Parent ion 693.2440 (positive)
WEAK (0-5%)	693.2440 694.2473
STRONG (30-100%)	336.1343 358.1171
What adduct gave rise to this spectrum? [2M+Na]+
Uncharged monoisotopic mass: 335.1270
Provide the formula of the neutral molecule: C19H17N3O3
Instrument: Bruker timsTOF Pro 2
Collision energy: 20 eV
Collision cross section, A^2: 246.1
